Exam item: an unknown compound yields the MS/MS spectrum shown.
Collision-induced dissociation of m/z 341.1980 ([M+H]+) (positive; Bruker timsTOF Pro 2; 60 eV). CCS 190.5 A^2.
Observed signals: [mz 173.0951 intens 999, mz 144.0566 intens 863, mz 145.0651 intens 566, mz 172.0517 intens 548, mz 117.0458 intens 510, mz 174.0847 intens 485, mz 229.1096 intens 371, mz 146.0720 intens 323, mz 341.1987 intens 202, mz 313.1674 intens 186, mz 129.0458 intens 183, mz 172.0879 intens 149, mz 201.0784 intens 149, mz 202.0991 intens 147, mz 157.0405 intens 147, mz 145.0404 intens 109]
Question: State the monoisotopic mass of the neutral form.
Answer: 340.1899
Question: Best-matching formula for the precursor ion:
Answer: C19H25N4O2+
Question: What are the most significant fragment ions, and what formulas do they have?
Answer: 229.1096 C12H13N4O+; 172.0517 C9H6N3O+; 144.0566 C8H6N3+
Question: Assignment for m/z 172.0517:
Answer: C9H6N3O+
Question: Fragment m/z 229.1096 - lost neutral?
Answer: C7H12O
Question: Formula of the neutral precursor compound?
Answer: C19H24N4O2
Question: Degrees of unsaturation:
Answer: 10
Question: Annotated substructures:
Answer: amide; aniline nitrogen; benzene ring; morpholine; pyrimidine
Question: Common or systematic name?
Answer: N-ethyl-7-{6-oxa-9-azaspiro[4.5]decane-9-carbonyl}quinazolin-4-amine
Question: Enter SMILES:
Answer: CCNc1ncnc2cc(C(=O)N3CCOC4(CCCC4)C3)ccc12
